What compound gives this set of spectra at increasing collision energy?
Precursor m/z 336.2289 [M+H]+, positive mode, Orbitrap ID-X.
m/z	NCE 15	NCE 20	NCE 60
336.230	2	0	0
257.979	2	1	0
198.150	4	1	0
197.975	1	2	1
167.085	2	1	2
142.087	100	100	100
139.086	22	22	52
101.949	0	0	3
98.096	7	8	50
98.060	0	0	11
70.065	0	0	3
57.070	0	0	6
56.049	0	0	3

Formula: C18H29N3O3
Smiles: Cc1nc(C)c(C)c(OCC2CCN(C(=O)OC(C)(C)C)CC2)n1
